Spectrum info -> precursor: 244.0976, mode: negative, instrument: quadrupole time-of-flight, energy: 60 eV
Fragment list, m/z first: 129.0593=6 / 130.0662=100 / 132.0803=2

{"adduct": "[M-H]-", "neutral_mass": "245.1052", "precursor_ion": "C14H14NO3-", "fragments": "130.0662 C9H8N-, 129.0593 C9H7N-", "formula": "C14H15NO3", "rdbe": "8", "groups": "carboxylic acid, amide, benzene ring", "smiles": "Cc1ccc2c(c1)N(C(=O)C1(C(=O)O)CC1)CC2", "name": "1-(6-methyl-2,3-dihydro-1H-indole-1-carbonyl)cyclopropane-1-carboxylic acid"}
